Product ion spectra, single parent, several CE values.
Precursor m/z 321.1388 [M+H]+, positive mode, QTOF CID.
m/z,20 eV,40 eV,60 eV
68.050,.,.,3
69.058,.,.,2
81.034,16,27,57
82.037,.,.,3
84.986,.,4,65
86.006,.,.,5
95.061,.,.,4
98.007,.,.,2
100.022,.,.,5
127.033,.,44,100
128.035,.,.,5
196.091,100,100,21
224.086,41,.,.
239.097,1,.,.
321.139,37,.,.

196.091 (C9H14N3S+) dominates at low energy and 127.033 (C5H7N2S+) at high energy.
Fragments: 224.086 C10H14N3OS+, 196.091 C9H14N3S+, 127.033 C5H7N2S+, 84.986 C2HN2S+, 81.034 C5H5O+
Formula: C15H20N4O2S
Smiles: CC(C)c1nnc(N2CCCC2C(=O)NCc2ccco2)s1
